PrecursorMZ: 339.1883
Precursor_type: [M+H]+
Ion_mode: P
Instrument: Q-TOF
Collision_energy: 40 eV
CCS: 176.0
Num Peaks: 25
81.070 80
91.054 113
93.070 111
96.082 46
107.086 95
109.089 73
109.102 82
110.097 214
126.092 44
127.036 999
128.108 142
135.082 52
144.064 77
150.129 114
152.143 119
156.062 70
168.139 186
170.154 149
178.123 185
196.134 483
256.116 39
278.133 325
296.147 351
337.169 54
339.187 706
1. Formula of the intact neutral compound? C18H24F2N2O2
2. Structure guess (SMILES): CN1CCC(C2OCCC2C(=O)NCc2cc(F)ccc2F)CC1
